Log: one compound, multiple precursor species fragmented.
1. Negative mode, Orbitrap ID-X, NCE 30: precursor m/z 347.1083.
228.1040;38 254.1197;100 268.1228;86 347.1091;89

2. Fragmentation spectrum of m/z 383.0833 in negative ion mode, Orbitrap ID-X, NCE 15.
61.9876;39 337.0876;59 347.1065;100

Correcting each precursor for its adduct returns 348.1156 from 347.1083 as [M-H]-; 348.1139 from 383.0833 as [M+Cl]-.
What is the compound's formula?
C17H20N2O4S
Which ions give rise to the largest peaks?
from the [M+Cl]- precursor, 347.1065 C17H19N2O4S-
Name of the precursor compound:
N-methyl-4-[3-(2-methylphenyl)pyrrolidine-1-carbonyl]furan-2-sulfonamide
Elucidated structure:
CNS(=O)(=O)c1cc(C(=O)N2CCC(c3ccccc3C)C2)co1
